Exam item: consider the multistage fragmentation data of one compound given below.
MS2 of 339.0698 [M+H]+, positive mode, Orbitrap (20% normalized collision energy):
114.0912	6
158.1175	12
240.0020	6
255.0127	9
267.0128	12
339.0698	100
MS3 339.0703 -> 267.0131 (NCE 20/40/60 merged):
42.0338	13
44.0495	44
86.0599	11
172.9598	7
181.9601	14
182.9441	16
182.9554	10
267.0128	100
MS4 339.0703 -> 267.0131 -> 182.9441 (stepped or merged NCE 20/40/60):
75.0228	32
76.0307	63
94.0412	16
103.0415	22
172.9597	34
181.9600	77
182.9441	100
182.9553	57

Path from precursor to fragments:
C15H20BrN2O2+ -(C4H8O)-> C11H12BrN2O+ -(C4H8N2)-> C7H4BrO+
Formula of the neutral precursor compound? C15H19BrN2O2
Output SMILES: O=C(NC1CN(C2CCOCC2)C1)c1cccc(Br)c1
